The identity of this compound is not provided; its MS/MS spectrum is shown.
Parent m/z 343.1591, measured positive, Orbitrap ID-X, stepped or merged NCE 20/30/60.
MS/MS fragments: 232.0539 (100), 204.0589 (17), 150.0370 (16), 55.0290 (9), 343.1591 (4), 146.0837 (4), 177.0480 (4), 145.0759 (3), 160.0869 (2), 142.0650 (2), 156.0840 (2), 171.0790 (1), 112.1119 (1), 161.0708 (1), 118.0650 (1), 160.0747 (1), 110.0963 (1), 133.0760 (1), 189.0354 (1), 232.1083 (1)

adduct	[M+H]+
formula	C18H22N4OS
smiles	Cc1ccc(-n2cnnc2SCC(=O)N2CCC(C3CC3)C2)cc1
